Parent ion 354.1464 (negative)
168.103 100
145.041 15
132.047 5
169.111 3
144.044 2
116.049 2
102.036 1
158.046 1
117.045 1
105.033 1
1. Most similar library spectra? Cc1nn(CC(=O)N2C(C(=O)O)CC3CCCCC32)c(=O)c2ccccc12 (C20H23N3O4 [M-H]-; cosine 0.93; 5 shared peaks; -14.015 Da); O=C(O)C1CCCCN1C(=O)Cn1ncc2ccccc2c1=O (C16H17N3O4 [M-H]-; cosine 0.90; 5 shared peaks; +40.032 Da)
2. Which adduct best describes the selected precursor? [M-H]-
3. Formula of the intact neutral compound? C19H21N3O4
4. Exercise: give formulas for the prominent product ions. 168.103 C9H14NO2-; 145.041 C8H5N2O-
5. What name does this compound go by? 1-[2-(1-oxo-1,2-dihydrophthalazin-2-yl)acetyl]-octahydro-1H-indole-2-carboxylic acid
6. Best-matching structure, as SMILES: O=C(O)C1CC2CCCCC2N1C(=O)Cn1ncc2ccccc2c1=O
7. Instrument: Bruker timsTOF Pro 2
8. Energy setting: 60 eV
9. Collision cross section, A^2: 193.3
